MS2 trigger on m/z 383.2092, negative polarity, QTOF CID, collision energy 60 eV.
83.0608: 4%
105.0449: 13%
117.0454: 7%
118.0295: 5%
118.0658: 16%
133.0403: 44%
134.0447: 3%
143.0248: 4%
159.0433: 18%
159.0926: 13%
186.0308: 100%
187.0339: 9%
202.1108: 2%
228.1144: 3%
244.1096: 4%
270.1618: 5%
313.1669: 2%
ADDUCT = [M-H]-
FORMULA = C21H28N4O3
RDBE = 10
SMILES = CCCC(=O)N1CCCCC1C(=O)Nc1ccc(-c2nc(C(C)C)no2)cc1
